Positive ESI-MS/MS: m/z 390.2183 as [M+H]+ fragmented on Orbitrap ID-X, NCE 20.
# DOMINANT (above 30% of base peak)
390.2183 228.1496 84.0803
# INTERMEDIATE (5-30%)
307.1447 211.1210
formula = C24H27N3O2
fragments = 307.1447 C19H19N2O2+; 228.1496 C14H18N3+; 84.0803 C5H10N+
diagnostic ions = 84.0803 = tetrahydropyridinium (piperidine type)
name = R-IMPP
smiles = COc1ccc(CCC(=O)N(c2nccc3ccccc23)C2CCCNC2)cc1
